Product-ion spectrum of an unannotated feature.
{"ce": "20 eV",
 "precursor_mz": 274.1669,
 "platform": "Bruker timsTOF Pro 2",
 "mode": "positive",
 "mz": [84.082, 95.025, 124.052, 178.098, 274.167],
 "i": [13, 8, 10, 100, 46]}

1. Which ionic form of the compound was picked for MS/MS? [M+H]+
2. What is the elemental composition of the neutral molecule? C14H19N5O
3. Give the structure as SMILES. CCc1nccn1C1CCCN(C(=O)c2cc[nH]n2)C1
